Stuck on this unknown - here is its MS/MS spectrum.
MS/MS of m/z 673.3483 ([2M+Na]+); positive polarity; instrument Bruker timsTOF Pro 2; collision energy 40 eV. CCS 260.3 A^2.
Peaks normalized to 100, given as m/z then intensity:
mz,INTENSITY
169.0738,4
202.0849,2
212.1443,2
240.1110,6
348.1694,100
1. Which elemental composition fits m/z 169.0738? C9H10N2Na+
2. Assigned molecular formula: C19H23N3O2
3. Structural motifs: amide; benzene ring
4. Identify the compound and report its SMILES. CCc1ccc(-c2noc(C(C)NC(=O)C3C4CCCC43)n2)cc1
